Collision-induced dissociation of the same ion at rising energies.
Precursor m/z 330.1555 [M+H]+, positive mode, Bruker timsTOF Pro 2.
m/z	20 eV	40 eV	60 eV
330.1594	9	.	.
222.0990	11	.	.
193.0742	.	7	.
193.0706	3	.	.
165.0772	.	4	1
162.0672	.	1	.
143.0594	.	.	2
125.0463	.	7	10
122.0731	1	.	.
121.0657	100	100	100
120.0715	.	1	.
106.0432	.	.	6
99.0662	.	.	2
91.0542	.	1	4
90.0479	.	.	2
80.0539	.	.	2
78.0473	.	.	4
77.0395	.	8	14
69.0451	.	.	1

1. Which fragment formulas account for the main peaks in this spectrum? 222.0990 C9H12N5O2+; 121.0657 C8H9O+; 77.0395 C6H5+
2. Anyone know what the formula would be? C16H19N5O3
3. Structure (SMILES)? COc1ccc(CN2CC(C(=O)Nc3nncn3C)CC2=O)cc1
